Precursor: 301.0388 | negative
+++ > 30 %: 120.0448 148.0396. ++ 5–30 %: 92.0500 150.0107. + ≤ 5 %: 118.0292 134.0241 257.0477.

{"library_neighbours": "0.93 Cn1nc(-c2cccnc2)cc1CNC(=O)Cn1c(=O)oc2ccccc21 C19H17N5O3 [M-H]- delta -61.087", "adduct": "[M-H]-", "formula": "C15H11ClN2O3", "precursor_ion": "C15H10ClN2O3-", "rdbe": "11", "class": "Benzoxazoles", "smiles": "O=C(Cn1c(=O)oc2ccccc21)Nc1ccc(Cl)cc1", "instrument": "Orbitrap ID-X", "collision_energy": "NCE 30"}
